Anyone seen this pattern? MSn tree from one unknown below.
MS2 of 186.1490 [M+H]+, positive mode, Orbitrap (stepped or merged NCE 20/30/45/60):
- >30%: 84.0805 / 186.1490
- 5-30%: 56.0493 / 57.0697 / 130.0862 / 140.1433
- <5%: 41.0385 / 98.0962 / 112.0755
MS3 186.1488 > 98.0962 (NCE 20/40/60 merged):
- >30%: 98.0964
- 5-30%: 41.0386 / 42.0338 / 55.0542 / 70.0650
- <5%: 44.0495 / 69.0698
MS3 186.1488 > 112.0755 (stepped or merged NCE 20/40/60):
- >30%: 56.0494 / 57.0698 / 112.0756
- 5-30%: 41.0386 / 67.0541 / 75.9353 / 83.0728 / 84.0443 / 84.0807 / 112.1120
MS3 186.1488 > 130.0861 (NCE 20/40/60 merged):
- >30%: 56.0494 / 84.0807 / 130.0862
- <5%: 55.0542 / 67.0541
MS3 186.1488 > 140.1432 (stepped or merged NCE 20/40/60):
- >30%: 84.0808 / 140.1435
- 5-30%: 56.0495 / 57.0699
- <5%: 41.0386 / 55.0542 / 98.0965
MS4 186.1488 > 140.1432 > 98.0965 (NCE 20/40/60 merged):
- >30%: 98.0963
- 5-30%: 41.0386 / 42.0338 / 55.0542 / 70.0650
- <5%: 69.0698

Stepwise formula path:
C10H20NO2+ -(C4H8O2)-> C6H12N+
C10H20NO2+ -(C4H10O)-> C6H10NO+
C10H20NO2+ -(C4H8)-> C6H12NO2+
C10H20NO2+ -(CH2O2)-> C9H18N+ -(C3H6)-> C6H12N+
Q: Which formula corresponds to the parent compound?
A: C10H19NO2
Q: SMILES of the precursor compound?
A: C1CCCN(CC(C)C)C1C(=O)O
Q: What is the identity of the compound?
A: 1-isobutylpiperidine-2-carboxylic acid
